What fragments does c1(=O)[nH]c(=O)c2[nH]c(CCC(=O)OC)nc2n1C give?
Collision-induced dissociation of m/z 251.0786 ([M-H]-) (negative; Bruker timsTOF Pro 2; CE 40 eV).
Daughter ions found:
strong (>30%): 219.0526 191.0570 176.0467 176.0334 163.0252 148.0508
medium (5-30%): 178.0491 177.0418 135.0433 105.0335
weak (<5%): 204.0291 192.0657 165.0406 159.0313 122.0365 78.0346
